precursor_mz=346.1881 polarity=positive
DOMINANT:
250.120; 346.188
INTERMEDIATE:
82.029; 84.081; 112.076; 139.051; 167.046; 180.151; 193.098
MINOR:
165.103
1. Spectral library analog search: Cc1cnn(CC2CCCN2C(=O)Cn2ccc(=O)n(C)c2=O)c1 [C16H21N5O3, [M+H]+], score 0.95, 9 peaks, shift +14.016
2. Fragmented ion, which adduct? [M+H]+
3. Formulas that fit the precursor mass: C17H23N5O3 (+2.1 ppm), C16H28ClN3O3 (-3.2 ppm), C11H24N9O2P (+5.1 ppm), C9H28ClN9OS (-5.2 ppm); 37 CHNOPSFCl formulas within 10 ppm
4. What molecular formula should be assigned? C17H23N5O3
5. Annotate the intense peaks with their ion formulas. 250.120 C12H16N3O3+, 180.151 C10H18N3+, 139.051 C6H7N2O2+, 84.081 C5H10N+, 82.029 C4H4NO+
6. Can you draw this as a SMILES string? Cc1cc(C)n(CC2CCCN2C(=O)Cn2ccc(=O)n(C)c2=O)n1
7. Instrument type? Bruker timsTOF Pro 2
8. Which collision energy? 20/40/60 eV combined
9. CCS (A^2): 176.6
